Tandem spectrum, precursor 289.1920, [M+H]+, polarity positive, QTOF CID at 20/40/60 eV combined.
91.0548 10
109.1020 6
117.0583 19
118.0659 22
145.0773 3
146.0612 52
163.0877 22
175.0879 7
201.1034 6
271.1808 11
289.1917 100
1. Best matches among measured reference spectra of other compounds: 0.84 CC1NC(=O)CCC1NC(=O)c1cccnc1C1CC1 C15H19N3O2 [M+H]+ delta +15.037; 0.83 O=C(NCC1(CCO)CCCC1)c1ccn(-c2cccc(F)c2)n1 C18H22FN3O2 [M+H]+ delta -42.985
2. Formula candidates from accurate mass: C10H24N8S (+0.9 ppm), C15H29O3P (-2.5 ppm), C16H29ClO2 (-3.1 ppm), C17H24N2O2 (+3.3 ppm), C10H21FN8O (+8.6 ppm); 11 CHNOPSFCl formulas within 10 ppm
3. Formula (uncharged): C17H24N2O2
4. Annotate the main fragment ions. 271.1808 C17H23N2O+; 163.0877 C9H11N2O+; 146.0612 C9H8NO+; 118.0659 C8H8N+; 117.0583 C8H7N+
5. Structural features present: amide, alcohol, pyridine
6. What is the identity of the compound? 2-cyclopropyl-N-{[1-(1-hydroxy-2-methylpropyl)cyclopropyl]methyl}pyridine-3-carboxamide
7. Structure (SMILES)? CC(C)C(O)C1(CNC(=O)c2cccnc2C2CC2)CC1
